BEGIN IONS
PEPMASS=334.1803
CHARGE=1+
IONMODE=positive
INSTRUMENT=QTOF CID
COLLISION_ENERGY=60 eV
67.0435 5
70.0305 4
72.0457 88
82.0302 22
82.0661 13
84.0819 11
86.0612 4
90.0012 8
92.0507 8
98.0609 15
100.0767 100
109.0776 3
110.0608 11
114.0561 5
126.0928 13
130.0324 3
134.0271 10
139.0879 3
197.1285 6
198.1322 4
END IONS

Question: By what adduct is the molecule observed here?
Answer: [M+H]+
Question: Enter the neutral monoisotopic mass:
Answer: 333.1722
Question: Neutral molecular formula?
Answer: C14H27N3O4S
Question: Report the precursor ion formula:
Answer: C14H28N3O4S+
Question: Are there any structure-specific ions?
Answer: 84.0819 = tetrahydropyridinium (piperidine type)
Question: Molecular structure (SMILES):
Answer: CCN(CC)C(=O)N1CCCC(S(=O)(=O)N2CCOCC2)C1
Question: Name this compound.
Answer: N,N-diethyl-3-(morpholine-4-sulfonyl)piperidine-1-carboxamide
